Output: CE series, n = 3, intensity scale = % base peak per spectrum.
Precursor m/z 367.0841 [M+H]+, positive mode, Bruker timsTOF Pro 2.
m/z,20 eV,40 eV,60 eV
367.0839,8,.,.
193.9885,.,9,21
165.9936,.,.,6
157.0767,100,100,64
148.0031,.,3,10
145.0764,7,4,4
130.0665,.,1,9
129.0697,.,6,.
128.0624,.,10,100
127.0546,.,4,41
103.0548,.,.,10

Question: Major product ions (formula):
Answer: 193.9885 C6H3F3NOS+
Question: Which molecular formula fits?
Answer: C16H13F3N4OS
Question: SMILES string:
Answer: FC(F)(F)c1nc(C)c(C(=O)NCc2ccc(-c3ccn[nH]3)cc2)s1
Question: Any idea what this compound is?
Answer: 4-methyl-N-{[4-(1H-pyrazol-5-yl)phenyl]methyl}-2-(trifluoromethyl)-1,3-thiazole-5-carboxamide
